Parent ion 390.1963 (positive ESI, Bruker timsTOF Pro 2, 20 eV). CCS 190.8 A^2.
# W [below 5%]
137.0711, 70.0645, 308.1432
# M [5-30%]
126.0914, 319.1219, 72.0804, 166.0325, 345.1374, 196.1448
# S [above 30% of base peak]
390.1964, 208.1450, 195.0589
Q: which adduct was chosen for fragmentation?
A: [M+H]+
Q: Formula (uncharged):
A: C19H27N5O2S
Q: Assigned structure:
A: CCN1CCOC(CNC(=O)c2ncccc2CSC)C1c1cnn(C)c1
